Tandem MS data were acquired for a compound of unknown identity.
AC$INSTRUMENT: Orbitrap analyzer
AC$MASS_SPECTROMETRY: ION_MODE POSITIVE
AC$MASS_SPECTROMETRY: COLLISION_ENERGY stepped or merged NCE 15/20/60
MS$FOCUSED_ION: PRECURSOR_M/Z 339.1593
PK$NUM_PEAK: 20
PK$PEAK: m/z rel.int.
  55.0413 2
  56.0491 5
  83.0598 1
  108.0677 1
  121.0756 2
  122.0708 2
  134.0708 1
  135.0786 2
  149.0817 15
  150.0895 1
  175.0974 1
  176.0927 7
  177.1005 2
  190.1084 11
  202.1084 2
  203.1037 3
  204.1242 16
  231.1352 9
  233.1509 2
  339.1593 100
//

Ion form [M+H]+; neutral M computed as 339.1593 - 1.0073 = 338.1520.
The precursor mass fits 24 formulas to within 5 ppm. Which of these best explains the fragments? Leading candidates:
C14H22N6O2S -1.4 ppm, 100%
C12H16F2N10 -2.1 ppm, 100%
C14H19F5N4 -2.9 ppm, 56%
C16H23ClN4O2 +3.2 ppm, 53%
C15H23N4O3P +3.7 ppm, 53%
Peak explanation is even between C14H22N6O2S and C12H16F2N10. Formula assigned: C14H22N6O2S (-1.4 ppm, RDBE 7).
Fragment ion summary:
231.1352 C11H15N6+, loss of C3H8O2S
204.1242 C10H14N5+, loss of C4H9NO2S
190.1084 C9H12N5+, loss of C5H11NO2S
176.0927 C8H10N5+, loss of C6H13NO2S
149.0817 C7H9N4+, loss of C7H14N2O2S
56.0491 C3H6N+, loss of C11H17N5O2S
Structural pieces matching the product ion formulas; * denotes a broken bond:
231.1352 *N1CCN(c2ccc3nnc(CC)n3n2)CC1
149.0817 *c1ccc2nnc(CC)n2n1
Assigned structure c1(N2CCN(S(=O)(=O)CCC)CC2)ccc2nnc(CC)n2n1; molecular formula C14H22N6O2S.
